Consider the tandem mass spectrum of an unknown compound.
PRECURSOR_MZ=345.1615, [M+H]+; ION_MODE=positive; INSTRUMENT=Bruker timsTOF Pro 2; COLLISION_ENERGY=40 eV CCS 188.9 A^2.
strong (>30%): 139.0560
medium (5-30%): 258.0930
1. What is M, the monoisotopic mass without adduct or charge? 344.1536
2. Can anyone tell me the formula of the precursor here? C19H22FN2O3+
3. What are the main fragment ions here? 258.0930 C15H13FNO2+; 139.0560 C8H8FO+
4. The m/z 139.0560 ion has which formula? C8H8FO+
5. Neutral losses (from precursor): C4H9NO (morpholine) to 258.0930
6. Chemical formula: C19H21FN2O3
7. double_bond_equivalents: 10
8. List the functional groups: amide; methoxy; aniline nitrogen; benzene ring; morpholine; aryl fluoride
9. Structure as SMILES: COc1ccc(CNc2ccc(C(=O)N3CCOCC3)cc2)cc1F
